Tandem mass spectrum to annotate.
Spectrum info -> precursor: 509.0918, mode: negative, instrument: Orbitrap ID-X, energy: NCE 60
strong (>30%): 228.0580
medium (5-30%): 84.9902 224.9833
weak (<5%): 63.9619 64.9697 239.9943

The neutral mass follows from [M-H]- as 509.0918 + 1.0073 = 510.0991 Da.
Only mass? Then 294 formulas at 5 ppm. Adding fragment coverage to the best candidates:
C23H22F3N2O4PS +0.2 ppm, 100%
C15H18F4N10O2S2 -0.2 ppm, 100%
C24H22ClF3N2O3S -0.2 ppm, 100%
C14H20ClF5N8O3S +0.6 ppm, 100%
On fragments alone C24H22ClF3N2O3S and C15H18F4N10O2S2 are a draw. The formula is C24H22ClF3N2O3S (-0.2 ppm, RDBE 13).
Assigned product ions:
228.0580 C14H11ClN-, loss of C10H10F3NO3S
84.9902 CF3O-, loss of C23H21ClN2O2S
Fragment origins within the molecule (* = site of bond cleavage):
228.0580 *N1c2ccccc2CCc2ccc(Cl)cc21
84.9902 *OC(F)(F)F
The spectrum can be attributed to RTC-5, C24H22ClF3N2O3S, O=S(=O)(NCCCN1c2ccccc2CCc2ccc(Cl)cc21)c1ccc(OC(F)(F)F)cc1.
